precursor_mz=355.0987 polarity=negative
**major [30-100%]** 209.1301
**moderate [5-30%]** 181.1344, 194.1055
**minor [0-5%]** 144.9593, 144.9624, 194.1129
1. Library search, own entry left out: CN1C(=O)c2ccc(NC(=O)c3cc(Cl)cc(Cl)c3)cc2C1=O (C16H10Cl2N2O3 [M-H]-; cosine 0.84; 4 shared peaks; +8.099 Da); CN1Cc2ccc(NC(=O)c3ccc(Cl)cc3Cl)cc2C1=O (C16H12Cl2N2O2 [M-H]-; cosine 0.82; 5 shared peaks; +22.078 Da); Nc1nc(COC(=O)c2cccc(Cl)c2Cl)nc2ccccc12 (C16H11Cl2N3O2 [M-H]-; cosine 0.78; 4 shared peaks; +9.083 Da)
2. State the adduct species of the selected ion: [M-H]-
3. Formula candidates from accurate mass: C17H22Cl2N2O2 (+0.4 ppm), C12H22ClFN4O3S (-7.1 ppm), C11H20F4O8 (-9.7 ppm); 110 CHNOPSFCl formulas within 10 ppm
4. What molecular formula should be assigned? C17H22Cl2N2O2
5. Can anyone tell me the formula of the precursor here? C17H21Cl2N2O2-
6. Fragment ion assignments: 209.1301 C11H17N2O2-; 194.1055 C10H14N2O2-; 181.1344 C10H17N2O-
7. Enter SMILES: CC(NC(=O)c1cccc(Cl)c1Cl)C(=O)NC1CCCCCC1
8. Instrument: Bruker timsTOF Pro 2
9. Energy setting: 40 eV
10. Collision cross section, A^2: 185.5
